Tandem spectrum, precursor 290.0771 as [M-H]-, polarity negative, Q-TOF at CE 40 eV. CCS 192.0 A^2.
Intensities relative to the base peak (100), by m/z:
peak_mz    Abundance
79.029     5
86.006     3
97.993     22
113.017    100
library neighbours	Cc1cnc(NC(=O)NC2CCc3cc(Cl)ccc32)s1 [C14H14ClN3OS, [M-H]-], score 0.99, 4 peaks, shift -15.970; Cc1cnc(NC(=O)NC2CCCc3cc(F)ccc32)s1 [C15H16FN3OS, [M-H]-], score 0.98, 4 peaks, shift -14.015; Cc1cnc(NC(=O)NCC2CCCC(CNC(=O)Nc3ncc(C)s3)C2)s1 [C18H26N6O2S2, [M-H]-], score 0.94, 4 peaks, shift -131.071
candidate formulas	C14H14FN3OS (+0.7 ppm), C9H17F3NO4P (-1.2 ppm), C9H17N5O2S2 (+6.9 ppm), C14H17N3S2 (-6.9 ppm), C11H18NO6P (-9.6 ppm); 39 CHNOPSFCl formulas within 10 ppm
formula	C14H14FN3OS
fragments	113.017 C4H5N2S-, 97.993 C3H2N2S-, 79.029 C4H3N2-
groups	urea, benzene ring, thiazole, aryl fluoride
smiles	C1Cc2cc(F)ccc2C1NC(=O)Nc1ncc(C)s1
name	1-(5-fluoro-2,3-dihydro-1H-inden-1-yl)-3-(5-methyl-1,3-thiazol-2-yl)urea
